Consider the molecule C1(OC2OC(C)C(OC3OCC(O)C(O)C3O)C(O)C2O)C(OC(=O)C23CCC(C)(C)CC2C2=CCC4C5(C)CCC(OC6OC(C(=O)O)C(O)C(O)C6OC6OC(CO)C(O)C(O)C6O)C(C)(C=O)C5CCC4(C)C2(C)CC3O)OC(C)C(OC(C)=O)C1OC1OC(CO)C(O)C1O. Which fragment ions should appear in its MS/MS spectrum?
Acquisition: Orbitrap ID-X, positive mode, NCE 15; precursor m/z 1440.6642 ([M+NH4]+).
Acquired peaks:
111.0438	25
189.0757	100 [C8H13O5+]
321.1190	18
335.1333	53
